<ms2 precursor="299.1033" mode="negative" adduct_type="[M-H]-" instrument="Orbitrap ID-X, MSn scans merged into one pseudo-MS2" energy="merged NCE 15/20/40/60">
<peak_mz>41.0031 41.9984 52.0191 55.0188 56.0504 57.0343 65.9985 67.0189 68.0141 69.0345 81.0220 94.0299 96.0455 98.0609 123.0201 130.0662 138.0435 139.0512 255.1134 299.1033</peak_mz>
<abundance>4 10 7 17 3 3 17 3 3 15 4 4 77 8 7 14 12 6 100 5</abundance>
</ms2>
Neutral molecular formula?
C16H16N2O4
Substructure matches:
carboxylic acid; amide; benzene ring
Structure, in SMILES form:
Cc1noc(C)c1C(=O)NC1(C(=O)O)CCc2ccccc21
